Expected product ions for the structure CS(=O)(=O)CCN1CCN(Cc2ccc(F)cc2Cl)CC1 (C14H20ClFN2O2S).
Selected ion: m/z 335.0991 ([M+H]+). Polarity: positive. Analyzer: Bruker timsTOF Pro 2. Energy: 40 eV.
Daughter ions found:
# big peaks [over 30%]
143.0064 [C7H5ClF+]
# mid-size peaks [5 to 30%]
84.0682 [C4H8N2+] 113.1076 [C6H13N2+]
# small peaks [up to 5%]
111.0919 [C6H11N2+] 150.0584 [C5H12NO2S+] 241.0902 [C12H15ClFN2+]
CCS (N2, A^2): 168.9
